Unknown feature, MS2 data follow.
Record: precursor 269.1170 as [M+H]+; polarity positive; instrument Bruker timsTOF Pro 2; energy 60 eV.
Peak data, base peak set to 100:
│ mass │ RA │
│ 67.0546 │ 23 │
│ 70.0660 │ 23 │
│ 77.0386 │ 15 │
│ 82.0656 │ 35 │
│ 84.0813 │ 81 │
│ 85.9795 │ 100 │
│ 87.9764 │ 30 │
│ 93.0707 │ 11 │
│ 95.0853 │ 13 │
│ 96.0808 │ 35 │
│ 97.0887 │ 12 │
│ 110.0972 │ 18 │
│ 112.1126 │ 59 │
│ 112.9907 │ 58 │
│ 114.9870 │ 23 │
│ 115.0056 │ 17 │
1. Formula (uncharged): C12H17ClN4O
2. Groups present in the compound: amide, primary amine, piperidine, pyrimidine, aryl chloride
3. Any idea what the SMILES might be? CC(N)C1CCCCN1C(=O)c1ncncc1Cl
